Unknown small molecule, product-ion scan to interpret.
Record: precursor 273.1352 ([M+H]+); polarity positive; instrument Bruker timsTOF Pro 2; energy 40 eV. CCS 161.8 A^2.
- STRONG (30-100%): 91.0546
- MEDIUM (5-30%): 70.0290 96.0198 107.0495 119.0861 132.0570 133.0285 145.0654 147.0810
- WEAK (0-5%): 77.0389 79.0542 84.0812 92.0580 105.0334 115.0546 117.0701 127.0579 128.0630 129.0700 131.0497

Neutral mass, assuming [M+H]+: 273.1352 - 1.0073 = 272.1279 Da.
How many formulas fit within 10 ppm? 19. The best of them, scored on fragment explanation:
C11H17FN4O3 -2.0 ppm, 90%
C14H16N4O2 +2.2 ppm, 99%
C9H17ClN8 +5.3 ppm, 88%
Final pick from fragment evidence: C14H16N4O2, at +2.2 ppm, RDBE 9.
Peak-by-peak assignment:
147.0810 C10H11O+, loss of C4H6N4O
119.0861 C9H11+, loss of C5H6N4O2
107.0495 C7H7O+, loss of C7H10N4O
96.0198 C3H2N3O+, loss of C11H15NO
91.0546 C7H7+, loss of C7H10N4O2; benzyl/tropylium
Putative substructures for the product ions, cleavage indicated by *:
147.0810 *C(C)C1Cc2ccccc2O1
107.0495 *Cc1ccccc1O*
96.0198 *C(=O)c1c[nH]nn1
91.0546 *Cc1ccccc1*
Final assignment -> N-[1-(2,3-dihydro-1-benzofuran-2-yl)ethyl]-N-methyl-1H-1,2,3-triazole-4-carboxamide, C14H16N4O2, CC(C1Cc2ccccc2O1)N(C)C(=O)c1c[nH]nn1
